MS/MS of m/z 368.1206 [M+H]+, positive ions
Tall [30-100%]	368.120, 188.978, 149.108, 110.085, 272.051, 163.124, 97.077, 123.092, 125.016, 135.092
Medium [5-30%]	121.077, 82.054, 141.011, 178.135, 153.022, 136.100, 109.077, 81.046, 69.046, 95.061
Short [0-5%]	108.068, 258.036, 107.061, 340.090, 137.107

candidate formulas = C12H25ClF3N3S2 (+0.7 ppm), C14H17N5O7 (+1.4 ppm), C17H22ClN3O2S (+3.3 ppm), C13H21NO11 (+5.1 ppm), C18H14F5N3 (+6.9 ppm); 107 CHNOPSFCl formulas within 10 ppm
formula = C17H22ClN3O2S
smiles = CCn1ccnc1C1CCCCN1S(=O)(=O)c1ccc(C)cc1Cl
instrument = Bruker timsTOF Pro 2
collision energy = 40 eV
ccs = 178.6
